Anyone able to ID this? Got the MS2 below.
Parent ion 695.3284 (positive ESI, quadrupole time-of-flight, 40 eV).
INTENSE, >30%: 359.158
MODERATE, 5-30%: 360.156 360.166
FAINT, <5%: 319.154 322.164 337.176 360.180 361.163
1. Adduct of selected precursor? [2M+Na]+
2. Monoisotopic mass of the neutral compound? 336.1699
3. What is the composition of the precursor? C36H40N12NaO2+
4. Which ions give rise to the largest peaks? 359.158 C18H20N6NaO+
5. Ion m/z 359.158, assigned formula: C18H20N6NaO+
6. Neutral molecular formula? C18H20N6O
7. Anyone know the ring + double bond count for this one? 12
8. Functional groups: amide, benzene ring, pyrazole
9. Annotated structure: c1(C)c(C(=O)N2CCn3c(C)nnc3C2)c(C)nn1-c1ccccc1
10. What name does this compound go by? 3,5-dimethyl-4-{3-methyl-5H,6H,7H,8H-[1,2,4]triazolo[4,3-a]pyrazine-7-carbonyl}-1-phenyl-1H-pyrazole
